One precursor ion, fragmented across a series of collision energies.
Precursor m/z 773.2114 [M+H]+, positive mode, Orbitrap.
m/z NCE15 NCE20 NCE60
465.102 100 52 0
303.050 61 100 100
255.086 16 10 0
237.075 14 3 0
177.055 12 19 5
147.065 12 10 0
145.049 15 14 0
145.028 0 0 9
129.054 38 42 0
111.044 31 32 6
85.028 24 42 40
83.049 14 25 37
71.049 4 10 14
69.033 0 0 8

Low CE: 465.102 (C21H21O12+) most intense. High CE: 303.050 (C15H11O7+) most intense.
For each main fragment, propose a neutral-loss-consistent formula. 465.102 C21H21O12+, 303.050 C15H11O7+, 255.086 C12H15O6+, 147.065 C6H11O4+, 145.049 C6H9O4+, 129.054 C6H9O3+, 111.044 C6H7O2+, 85.028 C4H5O2+. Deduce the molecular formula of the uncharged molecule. C33H40O21. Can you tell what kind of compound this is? Flavonoids / Flavonoid glycosides. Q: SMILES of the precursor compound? CC1OC(Oc2c(-c3ccc(O)c(O)c3)oc3cc(OC4OC(CO)C(O)C(O)C4O)cc(O)c3c2=O)C(O)C(O)C1OC1OC(CO)C(O)C(O)C1O.
